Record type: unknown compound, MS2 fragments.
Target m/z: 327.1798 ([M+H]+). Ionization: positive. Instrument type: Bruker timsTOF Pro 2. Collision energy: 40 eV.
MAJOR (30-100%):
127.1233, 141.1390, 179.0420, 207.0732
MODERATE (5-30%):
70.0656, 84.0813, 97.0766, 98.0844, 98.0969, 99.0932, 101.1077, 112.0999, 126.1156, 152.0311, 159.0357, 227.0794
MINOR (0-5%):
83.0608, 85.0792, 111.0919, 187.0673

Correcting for [M+H]+, the parent compound comes out at 327.1798 - 1.0073 = 326.1725 Da.
Note: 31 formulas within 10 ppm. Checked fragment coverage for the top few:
C11H27FN6S2 +0.8 ppm, 64%
C11H27N4O5P +1.9 ppm, 92%
C16H21F3N4 +2.1 ppm, 94%
C10H23FN6O5 +3.5 ppm, 92%
Fragment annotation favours C16H21F3N4, with a +2.1 ppm error and RDBE of 7.
Fragment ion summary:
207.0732 C11H9F2N2+, loss of C5H13FN2
179.0420 C9H5F2N2+, loss of C7H17FN2
141.1390 C8H17N2+, loss of C8H5F3N2
127.1233 C7H15N2+, loss of C9H7F3N2
98.0844 C5H10N2+, loss of C11H12F3N2
Fragments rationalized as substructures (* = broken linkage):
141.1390 *CC(C)N1CCN(C)CC1
127.1233 *C(C)N1CCN(C)CC1
98.0844 *N1CCN(C)CC1
Spectrum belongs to 3-{[2-(4-methylpiperazin-1-yl)propyl]amino}-4-(trifluoromethyl)benzonitrile (C16H21F3N4); structure given as CC(CNc1cc(C#N)ccc1C(F)(F)F)N1CCN(C)CC1.
